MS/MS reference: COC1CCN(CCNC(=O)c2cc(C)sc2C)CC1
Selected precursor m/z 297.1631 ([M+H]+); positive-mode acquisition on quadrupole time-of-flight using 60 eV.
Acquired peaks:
67.0547 (8)
70.9954 (4)
77.0391 (11)
78.0463 (7)
111.0271 (38)
139.0222 (100)
141.0188 (6)
182.0642 (7)
